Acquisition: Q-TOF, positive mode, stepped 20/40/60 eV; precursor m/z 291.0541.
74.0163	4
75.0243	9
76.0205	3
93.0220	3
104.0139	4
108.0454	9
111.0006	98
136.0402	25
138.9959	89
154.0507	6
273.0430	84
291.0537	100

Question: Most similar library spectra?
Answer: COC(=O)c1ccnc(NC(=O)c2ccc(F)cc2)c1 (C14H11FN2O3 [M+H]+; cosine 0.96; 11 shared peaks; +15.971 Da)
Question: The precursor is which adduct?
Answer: [M+H]+
Question: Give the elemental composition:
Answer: C14H11ClN2O3
Question: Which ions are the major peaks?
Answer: 273.0430 C14H10ClN2O2+; 138.9959 C7H4ClO+; 111.0006 C6H4Cl+
Question: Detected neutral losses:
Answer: H2O (water) to 273.0430
Question: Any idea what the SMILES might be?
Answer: COC(=O)c1ccnc(NC(=O)c2cccc(Cl)c2)c1
